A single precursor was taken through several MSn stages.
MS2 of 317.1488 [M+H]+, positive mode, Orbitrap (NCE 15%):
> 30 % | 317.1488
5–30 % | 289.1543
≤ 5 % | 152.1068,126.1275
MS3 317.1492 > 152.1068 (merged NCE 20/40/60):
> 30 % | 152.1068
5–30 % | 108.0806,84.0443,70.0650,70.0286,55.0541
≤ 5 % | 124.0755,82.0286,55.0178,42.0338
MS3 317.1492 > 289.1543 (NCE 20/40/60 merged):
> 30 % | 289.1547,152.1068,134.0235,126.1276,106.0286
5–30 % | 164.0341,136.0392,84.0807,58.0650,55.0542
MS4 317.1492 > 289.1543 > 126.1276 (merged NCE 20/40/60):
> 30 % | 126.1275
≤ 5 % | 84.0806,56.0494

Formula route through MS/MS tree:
C17H21N2O4+ -(C8H7NO3)-> C9H14NO+
C17H21N2O4+ -(CO)-> C16H21N2O3+ -(C8H5NO3)-> C8H16N+
What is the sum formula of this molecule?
C17H20N2O4
Structure, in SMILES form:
C1CC(C)CCN1C1CC(=O)N(c2ccc3c(c2)OCO3)C1=O
